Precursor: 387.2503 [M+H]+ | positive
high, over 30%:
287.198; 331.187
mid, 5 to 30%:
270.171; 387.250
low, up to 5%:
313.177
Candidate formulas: C20H30N6O2 (0.0 ppm), C20H38N2OS2 (+1.2 ppm), C17H31FN6O3 (-3.0 ppm), C19H34N2O6 (+3.5 ppm); 20 CHNOPSFCl formulas within 5 ppm
So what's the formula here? C20H30N6O2
Elucidated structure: Cc1nn(-c2nccnc2N2CCC(NC(=O)OC(C)(C)C)CC2)c(C)c1C
Which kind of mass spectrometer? Orbitrap ID-X
Which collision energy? NCE 20%
